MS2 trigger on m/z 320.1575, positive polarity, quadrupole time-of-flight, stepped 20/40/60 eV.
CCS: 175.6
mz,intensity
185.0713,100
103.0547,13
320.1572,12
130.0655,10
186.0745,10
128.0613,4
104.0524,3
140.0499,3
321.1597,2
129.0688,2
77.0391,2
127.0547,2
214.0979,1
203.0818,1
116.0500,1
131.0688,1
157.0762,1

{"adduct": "[M+H]+", "neutral_mass": "319.1496", "precursor_ion": "C17H20F2N3O+", "fragments": "185.0713 C11H9N2O+, 140.0499 C10H6N+", "diagnostic_ions": "77.0391 = phenyl", "formula": "C17H19F2N3O", "rdbe": "9", "groups": "amide; benzene ring; piperidine; pyrazole", "smiles": "Cc1c(-c2ccccc2)n[nH]c1C(=O)N1CCC(F)(F)C(C)C1"}
